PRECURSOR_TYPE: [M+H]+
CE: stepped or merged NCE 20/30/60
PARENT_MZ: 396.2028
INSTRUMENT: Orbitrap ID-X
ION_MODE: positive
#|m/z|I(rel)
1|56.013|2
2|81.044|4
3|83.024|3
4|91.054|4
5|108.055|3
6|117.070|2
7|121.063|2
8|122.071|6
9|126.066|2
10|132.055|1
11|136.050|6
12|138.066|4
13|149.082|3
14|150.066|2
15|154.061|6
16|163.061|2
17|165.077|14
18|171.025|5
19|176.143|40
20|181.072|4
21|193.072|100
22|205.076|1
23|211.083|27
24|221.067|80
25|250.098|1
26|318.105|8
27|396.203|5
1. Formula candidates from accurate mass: C21H25N5O3 (-0.5 ppm), C18H29ClF3N3O (+1.0 ppm), C21H28ClF2N3 (+3.9 ppm), C14H30FN7OS2 (+4.5 ppm), C11H26ClF4N9 (+4.9 ppm); 31 CHNOPSFCl formulas within 5 ppm
2. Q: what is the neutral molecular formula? C21H25N5O3
3. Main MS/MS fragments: 221.067 C9H9N4O3+; 193.072 C8H9N4O2+; 181.072 C7H9N4O2+; 176.143 C12H18N+; 165.077 C7H9N4O+; 149.082 C7H9N4+; 91.054 C7H7+
4. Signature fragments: 91.054 = benzyl/tropylium
5. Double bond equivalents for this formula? 12
6. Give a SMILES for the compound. Cn1cnc2c1c(=O)n(CC(=O)N1CCCCC1Cc1ccccc1)c(=O)n2C
